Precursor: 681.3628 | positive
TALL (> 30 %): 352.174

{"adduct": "[2M+Na]+", "formula": "C17H23N5O2", "precursor_ion": "C34H46N10NaO4+", "fragments": "352.174 C17H23N5NaO2+", "instrument": "Bruker timsTOF Pro 2", "collision_energy": "20/40/60 eV combined", "ccs": "260.6"}
